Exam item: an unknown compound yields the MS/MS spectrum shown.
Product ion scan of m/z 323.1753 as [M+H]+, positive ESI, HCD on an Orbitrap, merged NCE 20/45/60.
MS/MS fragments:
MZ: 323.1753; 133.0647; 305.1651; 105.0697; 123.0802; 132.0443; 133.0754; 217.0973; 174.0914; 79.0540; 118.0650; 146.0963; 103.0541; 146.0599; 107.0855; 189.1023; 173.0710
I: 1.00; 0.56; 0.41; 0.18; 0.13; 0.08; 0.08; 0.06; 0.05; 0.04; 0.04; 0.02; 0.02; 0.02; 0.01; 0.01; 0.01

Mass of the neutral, [M+H]+ basis: 323.1753 - 1.0073 = 322.1680 Da
Entry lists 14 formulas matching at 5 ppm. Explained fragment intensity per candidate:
C20H22N2O2 -0.3 ppm, 100%
C15H23ClN6 +2.3 ppm, 65%
C17H23FN2O3 -3.9 ppm, 100%
C13H19FN8O +4.5 ppm, 73%
Rather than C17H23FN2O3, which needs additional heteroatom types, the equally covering C20H22N2O2 is selected (-0.3 ppm, RDBE 11).
Can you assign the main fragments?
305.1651 C20H21N2O+, loss of water (H2O)
217.0973 C12H13N2O2+, loss of C8H10
174.0914 C11H12NO+, loss of C9H11NO
133.0754 C8H9N2+, loss of C12H14O2
133.0647 C9H9O+, loss of C11H14N2O
132.0443 C8H6NO+, loss of C12H17NO
118.0650 C8H8N+, loss of C12H15NO2
105.0697 C8H9+, loss of C12H14N2O2
79.0540 C6H7+, loss of C14H16N2O2
Annotation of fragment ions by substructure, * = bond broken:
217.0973 *C(=O)Nc1cccc(N2CCCCC2=O)c1
174.0914 *c1cccc(N2CCCCC2=O)c1
133.0647 *C(=O)c1cc(C)cc(C)c1
105.0697 *c1cc(C)cc(C)c1
Assigned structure Cc1cc(C)cc(C(=O)Nc2cccc(N3CCCCC3=O)c2)c1; molecular formula C20H22N2O2.
